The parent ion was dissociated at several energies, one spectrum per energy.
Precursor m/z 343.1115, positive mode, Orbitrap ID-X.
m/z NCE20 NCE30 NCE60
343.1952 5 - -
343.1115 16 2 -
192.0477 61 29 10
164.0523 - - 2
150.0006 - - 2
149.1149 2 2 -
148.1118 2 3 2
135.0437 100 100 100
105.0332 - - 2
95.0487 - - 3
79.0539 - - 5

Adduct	[M+H]+
Fragments	192.0477 C10H10NOS+; 135.0437 C8H7O2+
Formula	C18H18N2O3S
Name	N-[(2H-1,3-BENZODIOXOL-5-YL)METHYL]-5-(PROPAN-2-YL)-5H-THIENO[2,3-C]PYRROLE-2-CARBOXAMIDE
Smiles	CC(C)n1cc2cc(C(=O)NCc3ccc4c(c3)OCO4)sc2c1
